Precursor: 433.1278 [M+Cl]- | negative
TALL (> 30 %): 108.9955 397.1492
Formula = C20H22N4O5
Name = Camostat Mesilate
Smiles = N(C)(C)C(=O)COC(=O)Cc1ccc(OC(=O)c2ccc(N=C(N)N)cc2)cc1
Instrument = Orbitrap ID-X
Collision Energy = 15% (normalized)
